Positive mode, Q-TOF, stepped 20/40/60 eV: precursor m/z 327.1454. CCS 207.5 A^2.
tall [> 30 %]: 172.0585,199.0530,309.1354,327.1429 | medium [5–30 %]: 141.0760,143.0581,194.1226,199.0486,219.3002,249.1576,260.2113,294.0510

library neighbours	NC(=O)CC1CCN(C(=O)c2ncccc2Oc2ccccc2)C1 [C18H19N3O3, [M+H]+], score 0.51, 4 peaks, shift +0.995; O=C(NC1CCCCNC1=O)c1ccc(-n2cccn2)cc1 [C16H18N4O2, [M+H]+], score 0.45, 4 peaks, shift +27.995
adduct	[M+H]+
candidate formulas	C17H18N4O3 (+0.7 ppm), C15H20F2N4S (+1.4 ppm), C17H26O2S2 (+2.2 ppm), C13H14N10O (+8.9 ppm); 47 CHNOPSFCl formulas within 10 ppm
formula	C17H18N4O3
smiles	CC1NC(=O)CCC1NC(=O)c1cccc(Oc2cnccn2)c1
